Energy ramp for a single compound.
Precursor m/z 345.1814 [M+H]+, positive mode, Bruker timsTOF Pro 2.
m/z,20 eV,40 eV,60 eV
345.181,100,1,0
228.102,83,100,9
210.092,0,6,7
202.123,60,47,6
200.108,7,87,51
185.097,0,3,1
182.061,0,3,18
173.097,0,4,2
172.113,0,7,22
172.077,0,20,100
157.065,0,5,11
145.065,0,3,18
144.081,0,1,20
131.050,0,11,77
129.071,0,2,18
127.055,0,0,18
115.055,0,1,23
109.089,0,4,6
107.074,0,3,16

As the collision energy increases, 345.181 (C19H25N2O4+) gives way to 172.077 (C11H10NO+) as the dominant ion.
{"fragments": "228.102 C14H14NO2+, 202.123 C13H16NO+, 200.108 C13H14NO+, 182.061 C12H8NO+, 172.113 C12H14N+, 172.077 C11H10NO+, 157.065 C11H9O+, 145.065 C10H9O+", "formula": "C19H24N2O4", "smiles": "COC1COCC1NC(=O)N1CCCC2(C=Cc3ccccc3O2)C1"}
